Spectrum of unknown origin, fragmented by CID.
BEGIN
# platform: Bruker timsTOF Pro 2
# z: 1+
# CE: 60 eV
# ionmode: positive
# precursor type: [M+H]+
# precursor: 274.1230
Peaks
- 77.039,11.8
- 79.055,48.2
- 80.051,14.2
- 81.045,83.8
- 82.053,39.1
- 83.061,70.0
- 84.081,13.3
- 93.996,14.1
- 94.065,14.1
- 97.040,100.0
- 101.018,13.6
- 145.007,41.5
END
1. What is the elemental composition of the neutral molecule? C11H19N3O3S
2. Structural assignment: CN(CC1CCCOC1)S(=O)(=O)c1ccnn1C
